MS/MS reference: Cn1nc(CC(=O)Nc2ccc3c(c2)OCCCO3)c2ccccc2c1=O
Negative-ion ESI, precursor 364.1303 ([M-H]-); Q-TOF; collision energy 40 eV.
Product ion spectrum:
strong (>30%): 102.0349 [C7H4N-] 158.0487 [C9H6N2O-] 173.0720 [C10H9N2O-]
medium (5-30%): 171.0551 [C10H7N2O-] 184.0281 [C10H4N2O2-] 199.0516 [C11H7N2O2-]
weak (<5%): 130.0534 [C8H6N2-]
Ion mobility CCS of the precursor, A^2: 194.3
